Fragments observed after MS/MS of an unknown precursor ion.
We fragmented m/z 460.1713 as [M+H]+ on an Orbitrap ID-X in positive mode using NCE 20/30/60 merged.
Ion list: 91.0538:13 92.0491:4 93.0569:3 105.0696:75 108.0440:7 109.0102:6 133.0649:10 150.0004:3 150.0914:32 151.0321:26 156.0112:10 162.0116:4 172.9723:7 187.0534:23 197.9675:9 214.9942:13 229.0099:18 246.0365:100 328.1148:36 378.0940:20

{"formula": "C23H29N3O3S2", "groups": "amide, aniline nitrogen, sulfonamide, benzene ring", "smiles": "CN(C1CCCCC1)S(=O)(=O)c1ccc(NC(=S)NC(=O)CCc2ccccc2)cc1"}
